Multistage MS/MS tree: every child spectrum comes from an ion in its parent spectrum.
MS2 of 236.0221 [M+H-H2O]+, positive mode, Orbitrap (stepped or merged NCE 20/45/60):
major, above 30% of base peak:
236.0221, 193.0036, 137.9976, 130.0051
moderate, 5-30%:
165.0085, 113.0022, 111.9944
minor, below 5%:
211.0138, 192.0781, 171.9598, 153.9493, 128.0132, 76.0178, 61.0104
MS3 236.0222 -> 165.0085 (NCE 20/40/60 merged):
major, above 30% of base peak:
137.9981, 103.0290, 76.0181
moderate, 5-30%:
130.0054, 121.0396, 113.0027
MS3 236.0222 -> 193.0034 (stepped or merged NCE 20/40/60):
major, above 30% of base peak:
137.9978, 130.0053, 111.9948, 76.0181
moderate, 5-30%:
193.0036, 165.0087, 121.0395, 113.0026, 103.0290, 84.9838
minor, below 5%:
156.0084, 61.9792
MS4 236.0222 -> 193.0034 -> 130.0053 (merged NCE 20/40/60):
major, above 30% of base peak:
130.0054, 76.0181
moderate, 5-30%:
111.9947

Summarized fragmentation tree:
C10H7ClN3O2+ -(C2H3O)-> C8H4ClN3O+
1. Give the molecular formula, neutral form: C10H8ClN3O3
2. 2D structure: COc1cc(C(=O)O)n(-c2ncccc2Cl)n1
